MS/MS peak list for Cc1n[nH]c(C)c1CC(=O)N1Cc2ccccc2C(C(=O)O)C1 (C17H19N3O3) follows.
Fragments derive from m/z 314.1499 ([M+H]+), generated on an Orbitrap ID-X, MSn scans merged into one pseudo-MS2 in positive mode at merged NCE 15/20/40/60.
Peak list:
m/z (Th)  int  label
68.049  13  C4H6N+
109.076  100  C6H9N2+
130.065  12  C9H8N+
132.081  21  C9H10N+
137.071  4  C7H9N2O+
178.086  23  C10H12NO2+
268.144  9  C16H18N3O+
314.150  81  C17H20N3O3+
